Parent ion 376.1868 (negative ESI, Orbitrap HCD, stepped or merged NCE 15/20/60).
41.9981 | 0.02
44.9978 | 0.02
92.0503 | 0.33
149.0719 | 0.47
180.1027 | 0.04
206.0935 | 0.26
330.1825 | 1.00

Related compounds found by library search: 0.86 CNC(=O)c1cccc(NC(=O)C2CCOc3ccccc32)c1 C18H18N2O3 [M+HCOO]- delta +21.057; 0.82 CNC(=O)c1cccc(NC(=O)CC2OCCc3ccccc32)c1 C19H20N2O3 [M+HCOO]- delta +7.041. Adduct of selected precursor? [M+HCOO]-. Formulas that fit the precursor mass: C13H26ClN7O (-0.4 ppm), C14H29F3NO2P (-0.6 ppm), C13H25F4N3O2 (+0.9 ppm), C11H22FN9O2 (+1.7 ppm), C18H25N3O3 (-3.0 ppm); 12 CHNOPSFCl formulas within 5 ppm. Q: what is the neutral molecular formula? C18H25N3O3. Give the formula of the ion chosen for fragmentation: C19H26N3O5-. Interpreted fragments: 330.1825 C18H24N3O3-; 206.0935 C10H12N3O2-; 180.1027 C10H14NO2-; 149.0719 C8H9N2O-; 92.0503 C6H6N-. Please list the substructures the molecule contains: amide; benzene ring. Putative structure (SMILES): C1CCC(CCC(=O)NCC(=O)Nc2ccc(C(=O)NC)cc2)C1.
